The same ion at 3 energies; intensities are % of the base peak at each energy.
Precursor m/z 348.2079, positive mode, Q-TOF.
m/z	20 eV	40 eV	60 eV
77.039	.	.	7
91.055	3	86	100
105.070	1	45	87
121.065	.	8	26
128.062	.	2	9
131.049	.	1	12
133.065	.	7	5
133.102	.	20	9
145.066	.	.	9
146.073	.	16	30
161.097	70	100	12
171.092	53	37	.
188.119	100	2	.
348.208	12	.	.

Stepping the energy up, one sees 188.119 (C11H14N3+) lose its lead to 91.055 (C7H7+).
{"adduct": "[M+H]+", "formula": "C22H25N3O", "smiles": "Cc1ccc2c(c1)C(NCc1nccn1Cc1ccccc1)CCCO2", "name": "N-[(1-benzyl-1H-imidazol-2-yl)methyl]-7-methyl-2,3,4,5-tetrahydro-1-benzoxepin-5-amine"}
